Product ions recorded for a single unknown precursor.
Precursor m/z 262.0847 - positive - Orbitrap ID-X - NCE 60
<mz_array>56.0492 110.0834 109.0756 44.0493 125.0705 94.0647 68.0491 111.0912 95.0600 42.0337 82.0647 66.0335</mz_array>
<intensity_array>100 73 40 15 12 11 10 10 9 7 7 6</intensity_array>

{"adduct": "[M+H]+", "precursor_ion": "C9H16N3O4S+", "formula": "C9H15N3O4S", "rdbe": "4", "groups": "carboxylic acid, sulfonamide, pyrazole", "smiles": "Cc1nn(C)c(C)c1S(=O)(=O)N(C)CC(=O)O"}
